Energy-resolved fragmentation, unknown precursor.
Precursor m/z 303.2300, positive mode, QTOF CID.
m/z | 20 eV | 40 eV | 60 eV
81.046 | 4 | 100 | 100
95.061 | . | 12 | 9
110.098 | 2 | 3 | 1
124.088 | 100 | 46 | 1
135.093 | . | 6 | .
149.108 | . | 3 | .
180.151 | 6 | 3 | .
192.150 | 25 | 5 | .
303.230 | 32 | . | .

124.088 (C6H10N3+) is most intense at low collision energy but is overtaken by 81.046 (C4H5N2+) at high collision energy.
1. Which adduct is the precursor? [M+H]+
2. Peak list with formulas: 192.150 C11H18N3+, 124.088 C6H10N3+, 95.061 C5H7N2+, 81.046 C4H5N2+
3. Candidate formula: C16H26N6
4. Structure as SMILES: CN(Cc1ncc[nH]1)CC1CCCN(C)C1c1cnn(C)c1
5. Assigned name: [(1H-imidazol-2-yl)methyl](methyl){[(2R,3S)-1-methyl-2-(1-methyl-1H-pyrazol-4-yl)piperidin-3-yl]methyl}amine
